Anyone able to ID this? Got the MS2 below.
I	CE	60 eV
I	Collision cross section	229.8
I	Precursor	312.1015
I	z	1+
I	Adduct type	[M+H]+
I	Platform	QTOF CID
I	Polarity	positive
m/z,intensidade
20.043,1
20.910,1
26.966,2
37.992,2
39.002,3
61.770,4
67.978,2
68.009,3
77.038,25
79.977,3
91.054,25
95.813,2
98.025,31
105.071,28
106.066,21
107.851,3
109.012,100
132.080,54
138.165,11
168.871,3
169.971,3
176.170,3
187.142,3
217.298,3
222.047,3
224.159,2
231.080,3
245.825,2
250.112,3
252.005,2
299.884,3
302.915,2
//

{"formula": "C13H17N3O4S", "groups": "amide; imide; sulfone; tertiary amine; urea; benzene ring", "smiles": "NC(=O)NC(=O)CCN1CCS(=O)(=O)c2ccccc2C1"}
